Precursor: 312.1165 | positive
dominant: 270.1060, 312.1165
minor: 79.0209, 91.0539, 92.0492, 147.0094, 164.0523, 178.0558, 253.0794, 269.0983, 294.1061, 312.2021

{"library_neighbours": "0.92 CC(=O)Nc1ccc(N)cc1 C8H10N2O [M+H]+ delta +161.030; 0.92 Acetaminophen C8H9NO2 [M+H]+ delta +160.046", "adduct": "[M+H]+", "formula": "C17H17N3OS", "neutral_losses": "C2H2O (ketene) to 270.1060", "rdbe": "11", "smiles": "CC(=O)N(Cc1cccnc1)c1nc2cc(C)c(C)cc2s1", "instrument": "Orbitrap ID-X", "collision_energy": "20% (normalized)"}
